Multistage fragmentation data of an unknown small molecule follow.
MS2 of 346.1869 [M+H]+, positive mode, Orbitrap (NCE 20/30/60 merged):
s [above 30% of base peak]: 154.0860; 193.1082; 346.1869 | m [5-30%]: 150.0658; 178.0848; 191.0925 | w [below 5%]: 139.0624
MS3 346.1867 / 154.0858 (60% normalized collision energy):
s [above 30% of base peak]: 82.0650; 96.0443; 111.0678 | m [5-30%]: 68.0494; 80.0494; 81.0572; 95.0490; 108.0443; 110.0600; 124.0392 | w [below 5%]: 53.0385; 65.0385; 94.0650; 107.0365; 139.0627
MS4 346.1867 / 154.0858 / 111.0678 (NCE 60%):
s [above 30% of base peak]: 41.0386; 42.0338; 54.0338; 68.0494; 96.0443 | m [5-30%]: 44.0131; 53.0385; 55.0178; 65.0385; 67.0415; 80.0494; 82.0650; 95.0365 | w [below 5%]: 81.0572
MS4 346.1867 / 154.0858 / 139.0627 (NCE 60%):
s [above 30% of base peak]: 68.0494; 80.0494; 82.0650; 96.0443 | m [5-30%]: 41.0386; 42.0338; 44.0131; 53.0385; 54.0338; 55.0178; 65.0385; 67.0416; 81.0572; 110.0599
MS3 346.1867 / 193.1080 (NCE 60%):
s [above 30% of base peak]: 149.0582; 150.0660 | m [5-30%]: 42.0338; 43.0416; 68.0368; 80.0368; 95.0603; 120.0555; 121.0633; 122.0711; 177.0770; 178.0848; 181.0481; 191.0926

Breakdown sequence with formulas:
C17H24N5O3+, minus C9H12N4O gives C8H12NO2+, minus C2H3O gives C6H9NO+
C17H24N5O3+, minus C9H12N4O gives C8H12NO2+, minus CH3 gives C7H9NO2+
C17H24N5O3+, minus C8H11NO2 gives C9H13N4O+
FORMULA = C17H23N5O3
SMILES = n1c(N(C)C)nc(C)c(NC(=O)Nc2cc(OC)cc(OC)c2)c1C
